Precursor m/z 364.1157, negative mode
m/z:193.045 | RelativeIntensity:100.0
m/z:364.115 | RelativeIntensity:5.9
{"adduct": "[M-H]-", "formula": "C17H23N3O2S2", "smiles": "Cc1sc2nc(CSC(C)C(=O)N3CCCCC3)[nH]c(=O)c2c1C", "instrument": "Bruker timsTOF Pro 2", "collision_energy": "20 eV", "ccs": "185.9"}
